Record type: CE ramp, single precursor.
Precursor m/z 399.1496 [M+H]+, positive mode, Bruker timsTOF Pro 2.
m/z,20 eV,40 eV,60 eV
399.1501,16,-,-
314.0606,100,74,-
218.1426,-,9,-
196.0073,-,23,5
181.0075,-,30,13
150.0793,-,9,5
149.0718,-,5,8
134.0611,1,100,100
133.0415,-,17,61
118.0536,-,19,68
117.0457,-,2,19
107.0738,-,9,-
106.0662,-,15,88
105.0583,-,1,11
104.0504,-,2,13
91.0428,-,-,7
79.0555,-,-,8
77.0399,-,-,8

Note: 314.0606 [C15H12N3O3S+] is the top peak at low CE, replaced by 134.0611 [C8H8NO+] once the energy is high.
FORMULA: C20H22N4O3S
SMILES: Cc1cc(C(=O)NC2CCCC2)ccc1NS(=O)(=O)c1c[nH]c2ncccc12
